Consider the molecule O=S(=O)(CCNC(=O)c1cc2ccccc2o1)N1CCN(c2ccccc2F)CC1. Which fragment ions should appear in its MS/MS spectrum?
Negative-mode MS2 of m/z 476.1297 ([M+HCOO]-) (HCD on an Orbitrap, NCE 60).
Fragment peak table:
strong (>30%): 63.9619 [O2S-] 64.9697 [HO2S-]
medium (5-30%): 44.9977 120.0121 [C3H6NO2S-] 243.0610 [C10H12FN2O2S-]
weak (<5%): 41.9980 [CNO-]
